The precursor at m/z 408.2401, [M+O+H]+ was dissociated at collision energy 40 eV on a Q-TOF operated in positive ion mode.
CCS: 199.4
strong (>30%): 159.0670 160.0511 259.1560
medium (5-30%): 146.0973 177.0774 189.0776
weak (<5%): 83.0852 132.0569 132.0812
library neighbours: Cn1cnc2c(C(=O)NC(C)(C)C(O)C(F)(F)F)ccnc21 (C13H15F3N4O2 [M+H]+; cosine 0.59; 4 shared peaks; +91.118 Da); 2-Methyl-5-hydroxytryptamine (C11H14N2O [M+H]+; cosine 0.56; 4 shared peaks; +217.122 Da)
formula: C23H29N5O
fragments: 259.1560 C14H19N4O+; 189.0776 C9H9N4O+; 160.0511 C8H6N3O+; 159.0670 C8H7N4+; 146.0973 C10H12N+
smiles: Cn1cnc2c(C(=O)NC(CN3CCc4ccccc4C3)C(C)(C)C)ccnc21
